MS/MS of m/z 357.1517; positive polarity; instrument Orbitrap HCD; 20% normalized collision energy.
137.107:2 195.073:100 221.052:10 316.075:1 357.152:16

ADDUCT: [M+H]+
FORMULA: C19H18F2N4O
PRECURSOR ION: C19H19F2N4O+
FRAGMENTS: 221.052 C11H7F2N2O+, 195.073 C10H9F2N2+
CLASS: Haloquinolines
SMILES: c1c(F)cc2c(NC(=O)Nc3ccc(N(C)C)cc3)cc(C)nc2c1F
